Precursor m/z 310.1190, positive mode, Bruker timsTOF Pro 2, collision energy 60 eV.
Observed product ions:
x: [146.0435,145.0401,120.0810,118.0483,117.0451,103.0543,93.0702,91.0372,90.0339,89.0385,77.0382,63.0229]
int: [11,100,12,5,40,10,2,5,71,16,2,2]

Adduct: [M+H]+
Formula: C17H15N3O3
Groups: carboxylic acid, amide, benzene ring, pyrazole
Smiles: O=C(NC(Cc1ccccc1)C(=O)O)c1n[nH]c2ccccc12
